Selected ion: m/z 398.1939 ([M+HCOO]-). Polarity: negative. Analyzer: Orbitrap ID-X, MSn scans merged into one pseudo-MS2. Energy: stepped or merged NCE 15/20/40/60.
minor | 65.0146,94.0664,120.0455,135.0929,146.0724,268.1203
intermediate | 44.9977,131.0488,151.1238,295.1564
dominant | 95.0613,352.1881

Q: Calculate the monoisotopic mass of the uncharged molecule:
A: 353.1964
Q: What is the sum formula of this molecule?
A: C18H23N7O
Q: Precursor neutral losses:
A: CH2O2 (formic acid from the adduct) to 352.1881
Q: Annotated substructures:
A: amide, benzene ring, pyrazole
Q: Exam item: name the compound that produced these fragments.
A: 1-tert-butyl-5-ethyl-N-[3-(1-methyl-1H-1,2,3,4-tetrazol-5-yl)phenyl]-1H-pyrazole-4-carboxamide
Q: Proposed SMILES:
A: CCc1c(C(=O)Nc2cccc(-c3nnnn3C)c2)cnn1C(C)(C)C
